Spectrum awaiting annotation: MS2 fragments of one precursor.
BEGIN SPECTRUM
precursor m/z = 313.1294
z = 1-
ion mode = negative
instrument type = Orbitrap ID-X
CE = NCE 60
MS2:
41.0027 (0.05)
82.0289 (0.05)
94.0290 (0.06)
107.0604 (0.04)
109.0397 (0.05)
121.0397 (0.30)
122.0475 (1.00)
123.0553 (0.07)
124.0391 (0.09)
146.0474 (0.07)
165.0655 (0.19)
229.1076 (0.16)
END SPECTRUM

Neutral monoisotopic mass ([M-H]-): 313.1294 + 1.0073 = 314.1367 Da
22 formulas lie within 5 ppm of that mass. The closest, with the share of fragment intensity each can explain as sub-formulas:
C10H19N8O2P -0.6 ppm, 100%
C9H15FN10O2 +1.0 ppm, 100%
C11H19ClN8O -1.1 ppm, 96%
C16H18N4O3 -3.9 ppm, 100%
C12H14N10O +4.7 ppm, 87%
Result: C16H18N4O3 (-3.9 ppm, RDBE 10). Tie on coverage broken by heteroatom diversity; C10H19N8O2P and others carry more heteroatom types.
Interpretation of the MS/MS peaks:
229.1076 C12H13N4O-, loss of C4H4O2
165.0655 C8H9N2O2-, loss of C8H8N2O
146.0474 C8H6N2O-, loss of C8H11N2O2
123.0553 C6H7N2O-, loss of C10H10N2O2
122.0475 C6H6N2O-, loss of C10H11N2O2
121.0397 C6H5N2O-, loss of C10H12N2O2
107.0604 C6H7N2-, loss of C10H10N2O3
41.0027 C2HO-, loss of C14H16N4O2
Explained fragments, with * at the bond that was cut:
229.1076 *Nc1ccc(Oc2ccc(N*)c(N)c2)cc1N
Structure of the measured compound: N-{4-[4-(acetylamino)-3-aminophenoxy]-2-aminophenyl}acetamide, C16H18N4O3, CC(=O)Nc1ccc(Oc2ccc(NC(C)=O)c(N)c2)cc1N.
